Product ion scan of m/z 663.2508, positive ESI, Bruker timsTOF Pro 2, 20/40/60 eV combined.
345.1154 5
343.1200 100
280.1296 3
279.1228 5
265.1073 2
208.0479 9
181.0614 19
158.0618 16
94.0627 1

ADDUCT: [2M+Na]+
FORMULA: C15H20N4O2S
SMILES: C(C)(CS(C)=O)N(C)C(=O)Nc1ccn(-c2ccccc2)n1
